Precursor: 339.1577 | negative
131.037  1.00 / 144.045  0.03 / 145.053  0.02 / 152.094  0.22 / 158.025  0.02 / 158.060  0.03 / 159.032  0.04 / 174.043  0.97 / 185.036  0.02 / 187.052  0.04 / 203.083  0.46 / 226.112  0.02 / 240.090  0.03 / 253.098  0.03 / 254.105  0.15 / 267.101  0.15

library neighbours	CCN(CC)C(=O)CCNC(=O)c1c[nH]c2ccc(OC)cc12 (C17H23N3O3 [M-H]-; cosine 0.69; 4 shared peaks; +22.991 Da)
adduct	[M-H]-
formula	C17H20N6O2
rdbe	11
smiles	CCOc1ccc2cc(C(=O)N3CCCC(c4nnn[nH]4)C3)[nH]c2c1
instrument	Bruker timsTOF Pro 2
collision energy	40 eV
ccs	185.9
